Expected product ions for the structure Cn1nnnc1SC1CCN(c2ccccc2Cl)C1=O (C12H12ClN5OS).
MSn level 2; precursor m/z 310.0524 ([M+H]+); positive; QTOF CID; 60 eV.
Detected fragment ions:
large (over 30%)	111.0001, 138.0109, 140.0266
medium (5 to 30%)	75.0229, 77.0387, 130.0656, 139.0100, 158.0603, 164.0258
